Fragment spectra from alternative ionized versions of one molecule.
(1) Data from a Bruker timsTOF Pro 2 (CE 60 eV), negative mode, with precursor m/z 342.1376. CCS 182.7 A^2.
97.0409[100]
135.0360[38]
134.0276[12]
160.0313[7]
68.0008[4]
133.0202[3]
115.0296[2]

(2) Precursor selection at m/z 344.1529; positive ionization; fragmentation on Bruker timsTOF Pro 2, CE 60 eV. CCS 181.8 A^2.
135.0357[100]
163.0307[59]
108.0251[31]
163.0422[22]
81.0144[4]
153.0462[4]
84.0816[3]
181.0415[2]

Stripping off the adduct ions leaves 343.1449 from 342.1376 as [M-H]-; 343.1456 from 344.1529 as [M+H]+.
Assigned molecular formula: C17H18FN5O2. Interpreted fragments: from the [M-H]- precursor, 160.0313 C8H3FN3-; 135.0360 C7H4FN2-; 134.0276 C7H3FN2-; 97.0409 C4H5N2O-; 68.0008 C2N2O-. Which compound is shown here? 4-[2-(5-ethyl-1,2,4-oxadiazol-3-yl)piperidine-1-carbonyl]-6-fluoro-1H-1,3-benzodiazole. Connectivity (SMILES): CCc1nc(C2CCCCN2C(=O)c2cc(F)cc3[nH]cnc23)no1.
